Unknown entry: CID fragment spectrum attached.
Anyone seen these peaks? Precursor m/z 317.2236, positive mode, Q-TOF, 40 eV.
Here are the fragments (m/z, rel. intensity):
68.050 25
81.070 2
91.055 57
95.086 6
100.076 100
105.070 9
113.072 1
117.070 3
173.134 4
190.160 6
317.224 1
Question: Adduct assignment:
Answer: [M+H]+
Question: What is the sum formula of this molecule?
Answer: C19H28N2O2
Question: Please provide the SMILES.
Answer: C1C(OC)CNC1C(=O)NCC1(Cc2ccccc2)CCCC1
